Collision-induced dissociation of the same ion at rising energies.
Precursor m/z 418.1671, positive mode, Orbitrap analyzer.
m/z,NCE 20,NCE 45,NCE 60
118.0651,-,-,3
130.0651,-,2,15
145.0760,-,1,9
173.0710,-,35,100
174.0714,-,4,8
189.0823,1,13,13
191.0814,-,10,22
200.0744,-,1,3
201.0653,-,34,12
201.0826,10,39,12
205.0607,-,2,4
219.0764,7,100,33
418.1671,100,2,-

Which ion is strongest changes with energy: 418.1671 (C23H21FN5O2+) at the low end, 173.0710 (C10H9N2O+) at the high end.
{"adduct": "[M+H]+", "fragments": "201.0826 C12H10FN2+, 201.0653 C11H9N2O2+, 189.0823 C11H10FN2+, 173.0710 C10H9N2O+, 130.0651 C9H8N+", "formula": "C23H20FN5O2", "smiles": "Cc1c[nH]c(=O)n1-c1cccc(C(=O)N2CCc3c(ncn3-c3ccc(F)cc3)C2)c1"}
